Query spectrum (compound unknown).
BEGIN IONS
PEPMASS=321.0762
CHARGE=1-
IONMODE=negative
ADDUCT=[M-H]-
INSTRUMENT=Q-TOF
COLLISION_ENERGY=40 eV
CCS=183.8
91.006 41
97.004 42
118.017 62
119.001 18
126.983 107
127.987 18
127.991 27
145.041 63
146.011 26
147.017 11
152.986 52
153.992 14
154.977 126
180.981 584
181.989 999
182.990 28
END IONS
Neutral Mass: 322.0833
Precursor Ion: C14H14ClN4O3-
Fragments: 181.989 C7H3ClN2O2-; 180.981 C7H2ClN2O2-; 152.986 C6H2ClN2O-
Formula: C14H15ClN4O3
Rdbe: 9
Groups: amide, pyridine, aryl chloride
Smiles: n1cc(C(=O)NCc2nc(C)no2)cc(Cl)c1OCC1CC1
Name: 5-chloro-6-(cyclopropylmethoxy)-N-[(3-methyl-1,2,4-oxadiazol-5-yl)methyl]pyridine-3-carboxamide
